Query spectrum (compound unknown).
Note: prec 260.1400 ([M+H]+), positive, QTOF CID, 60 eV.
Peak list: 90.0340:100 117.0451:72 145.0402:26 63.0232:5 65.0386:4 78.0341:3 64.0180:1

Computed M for [M+H]+: 260.1400 - 1.0073 = 259.1327
10 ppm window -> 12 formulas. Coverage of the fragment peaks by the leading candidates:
C7H17N9S -0.2 ppm, 66%
C14H17N3O2 +2.5 ppm, 100%
C7H14FN9O +8.4 ppm, 66%
Note: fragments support C14H17N3O2 best. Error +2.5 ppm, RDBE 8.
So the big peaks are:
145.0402 C8H5N2O+, loss of C6H13NO
117.0451 C7H5N2+, loss of C7H13NO2
90.0340 C6H4N+, loss of C8H14N2O2
65.0386 C5H5+, loss of C9H13N3O2
63.0232 C5H3+, loss of C9H15N3O2
Matched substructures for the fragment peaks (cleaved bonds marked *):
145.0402 *C(=O)c1cn2ccccc2n1
117.0451 *c1cn2ccccc2n1
The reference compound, COCCN(C(=O)c1cn2ccccc2n1)C1CC1, has the formula C14H17N3O2.
